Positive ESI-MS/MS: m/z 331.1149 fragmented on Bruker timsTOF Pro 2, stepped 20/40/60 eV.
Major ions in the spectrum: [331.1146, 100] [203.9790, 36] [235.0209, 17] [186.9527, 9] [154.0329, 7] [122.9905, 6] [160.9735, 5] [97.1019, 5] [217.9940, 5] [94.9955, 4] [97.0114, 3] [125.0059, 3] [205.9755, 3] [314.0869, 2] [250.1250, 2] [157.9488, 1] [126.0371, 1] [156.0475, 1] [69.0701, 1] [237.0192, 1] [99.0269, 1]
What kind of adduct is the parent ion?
[M+H]+
Candidate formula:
C14H22N2O3S2
SMILES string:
Cc1cc(S(N)(=O)=O)sc1C(=O)N(C)CC1CCCCC1
